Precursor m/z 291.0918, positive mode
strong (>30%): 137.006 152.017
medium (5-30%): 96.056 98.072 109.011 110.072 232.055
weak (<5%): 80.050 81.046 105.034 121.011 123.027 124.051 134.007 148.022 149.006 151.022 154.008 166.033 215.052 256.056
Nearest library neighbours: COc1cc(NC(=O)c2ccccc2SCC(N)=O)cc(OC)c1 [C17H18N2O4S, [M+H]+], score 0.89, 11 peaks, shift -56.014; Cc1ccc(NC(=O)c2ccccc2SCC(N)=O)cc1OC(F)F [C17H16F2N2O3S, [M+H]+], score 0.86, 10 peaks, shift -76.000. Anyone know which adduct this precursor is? [M+H]+. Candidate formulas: C11H21Cl2FO3 (-2.3 ppm), C13H14N4O2S (+2.7 ppm), C8H14F4N4OS (+7.2 ppm), C10H18N4O2S2 (-8.9 ppm); 47 CHNOPSFCl formulas within 10 ppm. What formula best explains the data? C13H14N4O2S. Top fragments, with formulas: 232.055 C11H10N3OS+, 152.017 C7H6NOS+, 137.006 C7H5OS+, 109.011 C6H5S+, 98.072 C4H8N3+. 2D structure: Cn1ccc(NC(=O)c2ccccc2SCC(N)=O)n1. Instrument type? Bruker timsTOF Pro 2. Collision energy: 40 eV. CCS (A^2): 162.5.
